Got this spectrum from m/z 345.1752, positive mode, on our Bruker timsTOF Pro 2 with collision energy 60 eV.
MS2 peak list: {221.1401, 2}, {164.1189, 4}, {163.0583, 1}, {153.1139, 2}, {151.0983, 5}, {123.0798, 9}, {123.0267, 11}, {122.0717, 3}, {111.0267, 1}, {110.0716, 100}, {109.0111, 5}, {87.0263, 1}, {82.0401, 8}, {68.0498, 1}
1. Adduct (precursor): [M+H]+
2. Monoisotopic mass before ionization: 344.1671
3. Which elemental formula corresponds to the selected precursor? C18H25N4OS+
4. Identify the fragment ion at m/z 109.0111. C6H5S+
5. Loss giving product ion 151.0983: C11H14OS
6. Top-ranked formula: C18H24N4OS
7. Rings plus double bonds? 9
8. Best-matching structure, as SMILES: c1ccc(SC(C(=O)N(C)Cc2nnc3n2CCC3)C(C)C)cc1
